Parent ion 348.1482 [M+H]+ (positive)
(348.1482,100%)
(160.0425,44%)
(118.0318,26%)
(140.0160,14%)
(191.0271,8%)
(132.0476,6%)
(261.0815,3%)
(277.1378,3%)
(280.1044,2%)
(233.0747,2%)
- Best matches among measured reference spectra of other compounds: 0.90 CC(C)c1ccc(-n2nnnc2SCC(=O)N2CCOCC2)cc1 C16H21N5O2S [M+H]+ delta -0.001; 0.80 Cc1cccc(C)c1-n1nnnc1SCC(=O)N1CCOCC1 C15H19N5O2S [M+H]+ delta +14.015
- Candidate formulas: C16H21N5O2S (-1.9 ppm), C16H27ClNO3P (-2.3 ppm), C17H27Cl2NO2 (-2.8 ppm), C11H24F2N3O5P (-3.6 ppm), C8H20ClF2N9O2 (+3.7 ppm); 31 CHNOPSFCl formulas within 5 ppm
- Neutral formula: C16H21N5O2S
- Major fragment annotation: 140.0160 C6H6NOS+
- List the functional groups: amide, morpholine, thiazole, pyrimidine
- SMILES: Cc1nc(C)c(C(=O)NCc2cc(C)nc(N3CCOCC3)n2)s1
- Which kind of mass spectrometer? Orbitrap ID-X
- Collision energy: NCE 20%
